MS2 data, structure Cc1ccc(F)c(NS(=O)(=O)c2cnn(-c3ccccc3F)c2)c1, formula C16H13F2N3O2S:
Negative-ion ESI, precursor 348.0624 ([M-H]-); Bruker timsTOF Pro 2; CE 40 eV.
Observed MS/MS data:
Intense: 141.0450 [C9H5N2-], 159.0360 [C9H4FN2-]
Moderate: 161.0520 [C9H6FN2-], 225.0822, 237.0823
Faint: 95.0296 [C6H4F-], 110.0405 [C6H5FN-], 134.0402, 140.0374
